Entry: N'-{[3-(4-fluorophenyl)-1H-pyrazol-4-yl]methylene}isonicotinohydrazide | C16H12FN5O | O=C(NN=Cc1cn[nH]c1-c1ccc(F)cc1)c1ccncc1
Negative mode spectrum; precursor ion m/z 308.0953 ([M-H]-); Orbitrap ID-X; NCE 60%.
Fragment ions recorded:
[41.998,100] "CNO-",
[186.047,81] "C10H5FN3-",
[65.014,45] "C3HN2-",
[161.051,34] "C9H6FN2-",
[188.062,19] "C10H7FN3-",
[103.030,3] "C6H3N2-",
[121.040,3] "C6H5N2O-",
[133.045,2],
[158.040,2]
